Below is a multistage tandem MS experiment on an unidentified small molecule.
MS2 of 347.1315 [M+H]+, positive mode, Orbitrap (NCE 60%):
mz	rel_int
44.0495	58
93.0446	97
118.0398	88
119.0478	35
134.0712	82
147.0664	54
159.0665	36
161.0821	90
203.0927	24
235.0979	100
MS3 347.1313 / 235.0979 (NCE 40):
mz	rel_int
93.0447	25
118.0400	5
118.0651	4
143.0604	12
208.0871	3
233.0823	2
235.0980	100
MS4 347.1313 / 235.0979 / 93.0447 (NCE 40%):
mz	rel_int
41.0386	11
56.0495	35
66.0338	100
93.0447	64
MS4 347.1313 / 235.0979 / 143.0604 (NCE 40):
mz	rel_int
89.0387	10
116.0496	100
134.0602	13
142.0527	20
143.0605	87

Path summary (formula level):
C17H17F2N4O2+, minus C3H6F2O2 gives C14H11N4+
Formula:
C17H16F2N4O2
Compound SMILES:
FC(F)Oc1cccc(C2CN(c3ncnc4[nH]ccc34)CCO2)c1
